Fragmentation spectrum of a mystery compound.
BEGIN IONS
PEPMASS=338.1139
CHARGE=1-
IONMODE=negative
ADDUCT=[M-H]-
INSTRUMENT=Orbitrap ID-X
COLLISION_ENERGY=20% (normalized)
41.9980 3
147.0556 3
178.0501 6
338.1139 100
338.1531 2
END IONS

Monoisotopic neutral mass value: 339.1219
Annotated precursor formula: C18H16N3O4-
Which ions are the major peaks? 178.0501 C9H8NO3-, 147.0556 C8H7N2O-
Deduce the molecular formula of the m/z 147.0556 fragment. C8H7N2O-
Loss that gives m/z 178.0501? C9H8N2O
Are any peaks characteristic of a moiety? 41.9980 = cyanate
So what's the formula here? C18H17N3O4
Calculate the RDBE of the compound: 12
Functional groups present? ester, amide, methoxy, benzene ring, furan, pyrazole
SMILES: COC(=O)c1ccc(C(=O)NCc2ccc(-c3ccnn3C)o2)cc1
